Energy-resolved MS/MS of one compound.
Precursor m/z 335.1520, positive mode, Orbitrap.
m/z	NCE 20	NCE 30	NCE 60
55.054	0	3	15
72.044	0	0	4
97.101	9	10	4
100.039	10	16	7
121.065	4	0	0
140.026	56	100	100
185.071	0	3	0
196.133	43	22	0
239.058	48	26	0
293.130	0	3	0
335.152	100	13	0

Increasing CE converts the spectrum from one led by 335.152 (C18H24ClN2O2+) to one led by 140.026 (C7H7ClN+).
Which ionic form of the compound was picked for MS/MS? [M+H]+
Fragmentation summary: 239.058 C11H12ClN2O2+, 196.133 C11H18NO2+, 140.026 C7H7ClN+, 100.039 C4H6NO2+, 97.101 C7H13+, 55.054 C4H7+
Neutral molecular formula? C18H23ClN2O2
Q: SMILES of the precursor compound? C1C(C(=O)NC2CCC(C)CC2)CC(=O)N1c1ccc(Cl)cc1
